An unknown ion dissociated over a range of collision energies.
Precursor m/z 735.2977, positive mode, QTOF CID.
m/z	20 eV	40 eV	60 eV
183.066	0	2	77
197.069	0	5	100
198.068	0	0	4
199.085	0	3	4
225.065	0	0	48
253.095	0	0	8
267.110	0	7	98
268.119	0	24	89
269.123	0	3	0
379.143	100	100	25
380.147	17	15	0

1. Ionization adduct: [2M+Na]+
2. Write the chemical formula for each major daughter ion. 379.143 C20H21FN2NaO3+; 267.110 C14H16N2NaO2+
3. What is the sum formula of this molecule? C20H21FN2O3
4. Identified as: 1-[2-(4-fluorophenoxy)-2-methylpropanoyl]-1,2,3,4-tetrahydroquinoline-5-carboxamide
5. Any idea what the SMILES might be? Fc1ccc(OC(C)(C)C(=O)N2CCCc3c(C(N)=O)cccc32)cc1
